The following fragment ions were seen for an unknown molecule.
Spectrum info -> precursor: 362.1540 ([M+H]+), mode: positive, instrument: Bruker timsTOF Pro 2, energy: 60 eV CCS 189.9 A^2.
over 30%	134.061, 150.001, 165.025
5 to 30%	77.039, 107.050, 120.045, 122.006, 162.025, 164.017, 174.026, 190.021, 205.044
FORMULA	C18H23N3O3S
SMILES	COc1ccc(Nc2nc(C(=O)N3CCCC3C(C)(C)O)cs2)cc1
